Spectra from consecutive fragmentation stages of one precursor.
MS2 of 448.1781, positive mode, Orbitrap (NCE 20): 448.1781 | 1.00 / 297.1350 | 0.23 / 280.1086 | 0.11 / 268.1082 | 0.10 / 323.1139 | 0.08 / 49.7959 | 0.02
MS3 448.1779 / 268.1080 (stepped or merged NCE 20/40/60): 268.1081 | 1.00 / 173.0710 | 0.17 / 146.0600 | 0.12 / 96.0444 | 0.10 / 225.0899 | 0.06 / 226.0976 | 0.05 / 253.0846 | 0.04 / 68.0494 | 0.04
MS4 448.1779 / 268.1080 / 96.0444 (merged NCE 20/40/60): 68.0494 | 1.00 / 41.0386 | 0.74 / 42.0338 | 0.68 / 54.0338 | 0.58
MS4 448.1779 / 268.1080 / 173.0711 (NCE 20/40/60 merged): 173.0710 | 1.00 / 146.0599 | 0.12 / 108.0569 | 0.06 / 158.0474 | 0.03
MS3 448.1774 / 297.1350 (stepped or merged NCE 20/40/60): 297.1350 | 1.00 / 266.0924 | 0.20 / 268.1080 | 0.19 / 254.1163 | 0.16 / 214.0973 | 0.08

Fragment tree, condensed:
C24H23FN5O3+, minus C9H9FN2O gives C15H14N3O2+, minus C10H8N2O gives C5H6NO+
C24H23FN5O3+, minus C9H9FN2O gives C15H14N3O2+, minus C5H5NO gives C10H9N2O+
C24H23FN5O3+, minus C8H6FNO gives C16H17N4O2+
adduct: [M+H]+
formula: C24H22FN5O3
smiles: COc1ccc(-c2cc3nc4c(c(=O)n3[nH]2)CN(C(=O)NCc2cccc(F)c2)CC4)cc1
